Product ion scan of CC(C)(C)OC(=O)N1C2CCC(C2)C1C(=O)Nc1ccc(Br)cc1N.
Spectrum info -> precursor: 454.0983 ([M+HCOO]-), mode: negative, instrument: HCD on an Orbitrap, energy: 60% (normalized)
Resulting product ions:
**+++ >30%** 316.0081 [C14H11BrN3O-], 290.0287 [C13H13BrN3-], 274.9689
**++ 5-30%** 292.9795, 288.0132 [C13H11BrN3-], 273.0022 [C13H10BrN2-], 194.9554, 78.9182 [Br-]
